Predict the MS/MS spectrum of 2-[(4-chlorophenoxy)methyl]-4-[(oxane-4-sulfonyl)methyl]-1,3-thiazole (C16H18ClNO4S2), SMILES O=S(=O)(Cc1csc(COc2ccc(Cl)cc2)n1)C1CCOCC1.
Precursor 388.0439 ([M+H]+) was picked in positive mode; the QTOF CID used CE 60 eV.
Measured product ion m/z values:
ions = [
    (70.996,0.110,"C3H3S+"),
    (77.039,0.100,"C6H5+"),
    (83.050,0.128,"C5H7O+"),
    (110.007,0.780,"C5H4NS+"),
    (111.000,0.356,"C6H4Cl+"),
    (111.014,1.000,"C5H5NS+"),
    (112.022,0.641,"C5H6NS+"),
    (113.017,0.187),
    (115.055,0.114),
    (141.011,0.268,"C7H6ClO+"),
    (165.010,0.111),
    (175.044,0.118)
]
